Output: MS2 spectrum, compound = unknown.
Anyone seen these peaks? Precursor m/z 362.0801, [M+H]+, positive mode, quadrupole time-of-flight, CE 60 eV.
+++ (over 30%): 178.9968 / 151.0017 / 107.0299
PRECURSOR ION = C17H17FN3OS2+
FRAGMENTS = 178.9968 C9H4FOS+, 151.0017 C8H4FS+
FORMULA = C17H16FN3OS2
RDBE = 11
GROUPS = amide; aniline nitrogen; benzene ring; thiophene; thiazole; aryl fluoride
SMILES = O=C(c1cc2cc(F)ccc2s1)N1CCCN(c2nccs2)CC1
